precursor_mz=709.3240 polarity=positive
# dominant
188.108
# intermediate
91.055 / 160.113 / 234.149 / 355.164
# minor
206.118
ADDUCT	[2M+H]+
FORMULA	C20H22N2O4
RDBE	11
SMILES	CCOc1ncccc1C(=O)OCc1ccc(C(=O)N2CCCC2)cc1
INSTRUMENT	Bruker timsTOF Pro 2
COLLISION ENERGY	60 eV
CCS	254.7
